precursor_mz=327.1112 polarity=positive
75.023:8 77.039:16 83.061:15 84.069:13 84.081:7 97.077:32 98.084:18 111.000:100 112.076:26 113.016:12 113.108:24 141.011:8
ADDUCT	[M+H]+
FORMULA	C15H19ClN2O4
DIAGNOSTIC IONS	77.039 = phenyl
SMILES	CC(C(=O)O)N1CCN(C(=O)COc2ccc(Cl)cc2)CC1
NAME	2-{4-[2-(4-chlorophenoxy)acetyl]piperazin-1-yl}propanoic acid
INSTRUMENT	Bruker timsTOF Pro 2
COLLISION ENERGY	60 eV
CCS	172.6
